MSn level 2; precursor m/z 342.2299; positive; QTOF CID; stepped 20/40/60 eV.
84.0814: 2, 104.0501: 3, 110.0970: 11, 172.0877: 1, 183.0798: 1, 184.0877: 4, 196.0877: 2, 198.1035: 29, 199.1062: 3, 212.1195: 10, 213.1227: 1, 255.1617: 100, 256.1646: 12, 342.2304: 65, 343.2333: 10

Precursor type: [M+H]+. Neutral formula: C19H27N5O. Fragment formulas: 255.1617 C15H19N4+, 212.1195 C13H14N3+, 198.1035 C12H12N3+, 184.0877 C11H10N3+, 110.0970 C7H12N+. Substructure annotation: amide; tertiary amine; benzene ring; piperidine. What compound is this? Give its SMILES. CC(C)NC(=O)C(C)N1CCC(c2nc(-c3ccccc3)n[nH]2)CC1.
